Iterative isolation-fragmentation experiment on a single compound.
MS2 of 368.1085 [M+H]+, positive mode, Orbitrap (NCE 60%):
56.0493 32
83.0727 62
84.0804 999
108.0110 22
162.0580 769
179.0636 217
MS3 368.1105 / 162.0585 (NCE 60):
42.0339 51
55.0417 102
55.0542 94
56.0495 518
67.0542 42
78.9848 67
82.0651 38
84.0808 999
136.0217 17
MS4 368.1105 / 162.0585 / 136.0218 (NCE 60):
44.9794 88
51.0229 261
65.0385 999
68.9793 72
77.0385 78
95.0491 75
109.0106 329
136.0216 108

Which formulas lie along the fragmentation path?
C16H22N3O3S2+, minus C10H10N2OS gives C6H12NO2S+
- What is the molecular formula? C16H21N3O3S2
- Proposed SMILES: Cc1cc(C)c2sc(NC(=O)C3CCCCN3S(C)(=O)=O)nc2c1
